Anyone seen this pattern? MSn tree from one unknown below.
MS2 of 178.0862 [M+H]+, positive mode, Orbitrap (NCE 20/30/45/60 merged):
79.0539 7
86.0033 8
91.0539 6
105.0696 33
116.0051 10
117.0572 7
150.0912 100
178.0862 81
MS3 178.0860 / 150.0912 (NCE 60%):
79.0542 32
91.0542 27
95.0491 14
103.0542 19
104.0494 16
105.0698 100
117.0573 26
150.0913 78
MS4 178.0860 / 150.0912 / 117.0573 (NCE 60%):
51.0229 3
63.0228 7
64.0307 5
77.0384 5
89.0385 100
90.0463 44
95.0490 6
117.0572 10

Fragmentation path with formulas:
C10H12NO2+, minus CO gives C9H12NO+, minus CH5O gives C8H7N+
1. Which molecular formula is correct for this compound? C10H11NO2
2. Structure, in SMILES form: C(=O)(O)c1cc2c(cn1)CCCC2
